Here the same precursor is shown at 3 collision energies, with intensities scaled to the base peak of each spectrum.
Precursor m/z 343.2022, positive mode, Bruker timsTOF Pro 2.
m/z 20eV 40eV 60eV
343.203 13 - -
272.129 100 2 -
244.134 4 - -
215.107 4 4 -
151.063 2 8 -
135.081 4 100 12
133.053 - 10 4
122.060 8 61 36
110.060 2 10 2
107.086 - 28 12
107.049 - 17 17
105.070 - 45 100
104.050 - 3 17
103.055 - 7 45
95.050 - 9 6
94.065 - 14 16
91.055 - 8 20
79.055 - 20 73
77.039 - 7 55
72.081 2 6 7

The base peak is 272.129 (C16H18NO3+) when the collision energy is low and 105.070 (C8H9+) when it is high.
{"adduct": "[M+H]+", "fragments": "272.129 C16H18NO3+, 135.081 C9H11O+, 122.060 C7H8NO+, 107.086 C8H11+, 107.049 C7H7O+, 105.070 C8H9+, 104.050 C7H6N+, 103.055 C8H7+", "formula": "C20H26N2O3", "smiles": "CCc1ccc(OCC(=O)NCC(c2ccco2)N2CCCC2)cc1"}
